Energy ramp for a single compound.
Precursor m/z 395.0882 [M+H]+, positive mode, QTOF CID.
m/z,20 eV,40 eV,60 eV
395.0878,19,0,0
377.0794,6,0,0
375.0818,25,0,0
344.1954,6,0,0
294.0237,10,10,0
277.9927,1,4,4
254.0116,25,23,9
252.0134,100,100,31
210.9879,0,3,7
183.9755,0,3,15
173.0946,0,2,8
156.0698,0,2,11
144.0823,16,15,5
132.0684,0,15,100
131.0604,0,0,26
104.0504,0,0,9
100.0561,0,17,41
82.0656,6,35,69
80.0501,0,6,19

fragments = 375.0818 C17H20BrN4O+, 294.0237 C12H13BrN3O+, 252.0134 C10H11BrN3+, 144.0823 C7H11FNO+, 100.0561 C5H7FN+, 82.0656 C5H8N+
formula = C17H20BrFN4O
smiles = Cc1cc(NC(=O)CC2CCNCC2F)n(-c2cccc(Br)c2)n1
